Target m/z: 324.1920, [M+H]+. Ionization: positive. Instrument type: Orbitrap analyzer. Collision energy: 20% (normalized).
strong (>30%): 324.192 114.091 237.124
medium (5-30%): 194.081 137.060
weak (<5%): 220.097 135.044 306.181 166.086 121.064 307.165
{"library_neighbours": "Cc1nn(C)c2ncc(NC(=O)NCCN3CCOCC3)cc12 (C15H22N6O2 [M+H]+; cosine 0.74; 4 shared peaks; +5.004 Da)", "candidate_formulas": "C16H25N3O4 (+0.7 ppm), C19H24F3N (-4.2 ppm), C17H26FN3S (+4.9 ppm); 13 CHNOPSFCl formulas within 5 ppm", "formula": "C16H25N3O4", "groups": "amide, methoxy, secondary amine, tertiary amine, benzene ring, morpholine", "smiles": "COc1cccc(CNCCN2CCOCC2)c1OCC(N)=O", "name": "2-[2-methoxy-6-({[2-(morpholin-4-yl)ethyl]amino}methyl)phenoxy]acetamide"}
